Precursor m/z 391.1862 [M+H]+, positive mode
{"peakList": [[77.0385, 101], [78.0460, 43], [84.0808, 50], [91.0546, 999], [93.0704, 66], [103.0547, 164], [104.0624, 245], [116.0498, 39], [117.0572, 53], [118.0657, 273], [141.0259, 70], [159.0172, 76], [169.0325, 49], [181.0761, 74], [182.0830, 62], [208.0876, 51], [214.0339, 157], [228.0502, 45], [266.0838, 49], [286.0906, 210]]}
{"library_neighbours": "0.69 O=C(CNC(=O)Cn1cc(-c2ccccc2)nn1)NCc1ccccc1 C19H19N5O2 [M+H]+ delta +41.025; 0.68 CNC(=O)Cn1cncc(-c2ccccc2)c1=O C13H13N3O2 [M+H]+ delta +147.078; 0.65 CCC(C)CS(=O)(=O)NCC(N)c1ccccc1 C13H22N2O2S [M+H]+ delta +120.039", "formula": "C19H21F3N6", "diagnostic_ions": "91.0546 = benzyl/tropylium, 84.0808 = tetrahydropyridinium (piperidine type), 77.0385 = phenyl", "smiles": "FC(F)(F)c1nnc2ccc(NCc3ccc(CN4CCCCC4)cc3)nn12", "instrument": "Bruker timsTOF Pro 2", "collision_energy": "60 eV", "ccs": "184.2"}
